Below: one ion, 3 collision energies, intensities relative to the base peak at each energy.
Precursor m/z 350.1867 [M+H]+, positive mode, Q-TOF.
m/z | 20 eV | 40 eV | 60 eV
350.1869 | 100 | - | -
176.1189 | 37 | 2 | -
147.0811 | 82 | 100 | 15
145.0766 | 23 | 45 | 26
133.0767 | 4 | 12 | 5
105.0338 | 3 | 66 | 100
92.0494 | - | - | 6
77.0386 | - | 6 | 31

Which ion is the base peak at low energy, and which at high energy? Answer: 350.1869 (C21H24N3O2+) and 105.0338 (C7H5O+), respectively.
Which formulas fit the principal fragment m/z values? 176.1189 C10H14N3+; 147.0811 C10H11O+; 145.0766 C9H9N2+; 133.0767 C8H9N2+; 105.0338 C7H5O+; 77.0386 C6H5+
Deduce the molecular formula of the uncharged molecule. C21H23N3O2
Give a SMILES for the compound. c1cccc2[nH]c(CCN(C)C(=O)C3(c4ccccc4)CCCO3)nc12
